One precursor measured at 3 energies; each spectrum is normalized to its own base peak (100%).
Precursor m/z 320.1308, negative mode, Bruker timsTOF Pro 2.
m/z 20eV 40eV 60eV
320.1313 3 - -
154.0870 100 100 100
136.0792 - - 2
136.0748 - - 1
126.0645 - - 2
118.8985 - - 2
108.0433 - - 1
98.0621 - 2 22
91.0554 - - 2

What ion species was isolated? [M-H]-
Exercise: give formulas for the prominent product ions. 154.0870 C8H12NO2-, 98.0621 C5H8NO-
Formula: C17H20FNO4
What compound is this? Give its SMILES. O=C(O)C(CNC(=O)C12CCCC1OCC2)c1ccc(F)cc1
